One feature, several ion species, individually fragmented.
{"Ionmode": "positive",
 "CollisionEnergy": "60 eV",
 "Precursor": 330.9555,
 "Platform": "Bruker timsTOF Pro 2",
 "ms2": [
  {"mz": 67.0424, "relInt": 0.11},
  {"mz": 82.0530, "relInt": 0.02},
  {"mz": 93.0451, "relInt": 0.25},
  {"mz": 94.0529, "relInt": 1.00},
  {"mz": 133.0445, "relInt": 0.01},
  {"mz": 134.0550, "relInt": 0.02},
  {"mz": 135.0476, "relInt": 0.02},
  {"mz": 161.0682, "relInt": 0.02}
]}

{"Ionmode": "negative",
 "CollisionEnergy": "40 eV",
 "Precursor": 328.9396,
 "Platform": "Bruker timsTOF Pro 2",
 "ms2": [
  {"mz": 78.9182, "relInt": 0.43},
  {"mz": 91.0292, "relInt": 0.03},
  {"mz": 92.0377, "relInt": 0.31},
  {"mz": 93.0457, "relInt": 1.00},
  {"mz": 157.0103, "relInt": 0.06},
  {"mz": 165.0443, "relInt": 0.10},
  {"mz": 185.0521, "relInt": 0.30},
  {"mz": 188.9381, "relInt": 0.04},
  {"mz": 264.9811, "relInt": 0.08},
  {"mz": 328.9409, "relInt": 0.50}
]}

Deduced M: 329.9482 from 330.9555 as [M+H]+, 329.9469 from 328.9396 as [M-H]-.
formula: C11H8BrFN2O2S
fragments: from the [M-H]- precursor, 93.0457 C5H5N2-; 92.0377 C5H4N2-; 91.0292 C5H3N2-; 78.9182 Br-
name: 3-bromo-4-fluoro-N-(pyridin-3-yl)benzene-1-sulfonamide
smiles: O=S(=O)(Nc1cccnc1)c1ccc(F)c(Br)c1
